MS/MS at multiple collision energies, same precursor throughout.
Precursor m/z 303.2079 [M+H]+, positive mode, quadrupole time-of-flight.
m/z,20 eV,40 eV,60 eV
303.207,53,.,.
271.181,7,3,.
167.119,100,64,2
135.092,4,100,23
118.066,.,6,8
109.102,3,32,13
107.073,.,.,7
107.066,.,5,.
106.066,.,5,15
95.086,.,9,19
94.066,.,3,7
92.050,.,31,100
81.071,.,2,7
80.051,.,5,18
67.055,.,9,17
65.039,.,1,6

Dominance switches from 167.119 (C9H15N2O+) to 92.050 (C6H6N+) across the collision energy range.
FRAGMENTS	167.119 C9H15N2O+; 135.092 C8H11N2+; 109.102 C8H13+; 106.066 C7H8N+; 95.086 C7H11+; 92.050 C6H6N+; 80.051 C5H6N+; 67.055 C5H7+
FORMULA	C18H26N2O2
SMILES	COCCN(Cc1ccccn1)C(=O)CC1CC2CCC1C2
